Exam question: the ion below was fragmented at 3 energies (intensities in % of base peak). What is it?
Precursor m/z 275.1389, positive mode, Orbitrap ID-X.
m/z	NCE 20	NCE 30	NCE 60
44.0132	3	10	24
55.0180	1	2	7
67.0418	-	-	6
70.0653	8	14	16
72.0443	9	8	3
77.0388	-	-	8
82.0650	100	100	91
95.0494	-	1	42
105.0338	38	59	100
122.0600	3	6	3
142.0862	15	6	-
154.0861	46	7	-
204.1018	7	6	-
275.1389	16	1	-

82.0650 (C5H8N+) is most intense at low collision energy but is overtaken by 105.0338 (C7H5O+) at high collision energy.
Ion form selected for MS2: [M+H]+
Composition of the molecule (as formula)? C15H18N2O3
Structure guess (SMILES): CC1OC2(CCN(C(=O)c3ccccc3)CC2)NC1=O
